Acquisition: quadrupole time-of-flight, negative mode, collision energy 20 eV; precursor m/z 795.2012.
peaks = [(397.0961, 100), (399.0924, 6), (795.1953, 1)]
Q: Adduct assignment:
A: [2M-H]-
Q: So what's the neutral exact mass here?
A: 398.1033
Q: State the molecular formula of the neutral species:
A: C21H19ClN2O4
